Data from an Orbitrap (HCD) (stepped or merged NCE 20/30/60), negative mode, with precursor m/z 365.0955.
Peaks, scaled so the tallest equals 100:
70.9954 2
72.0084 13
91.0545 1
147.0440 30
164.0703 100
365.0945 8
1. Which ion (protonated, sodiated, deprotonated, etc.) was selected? [M-H]-
2. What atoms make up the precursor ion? C20H17N2O3S-
3. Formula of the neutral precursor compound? C20H18N2O3S
4. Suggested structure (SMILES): O=C(Cc1csc(-c2ccccc2)n1)NC(Cc1ccccc1)C(=O)O
